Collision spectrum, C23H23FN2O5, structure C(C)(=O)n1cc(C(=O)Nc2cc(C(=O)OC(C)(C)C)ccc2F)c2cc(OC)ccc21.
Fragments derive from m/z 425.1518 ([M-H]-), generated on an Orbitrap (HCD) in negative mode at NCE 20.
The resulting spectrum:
- High: 363.1334 [C21H19N2O4-]
- Mid: 349.0815 [C19H13N2O5-]
- Low: 307.0713 [C17H11N2O4-], 425.1508 [C23H22FN2O5-]
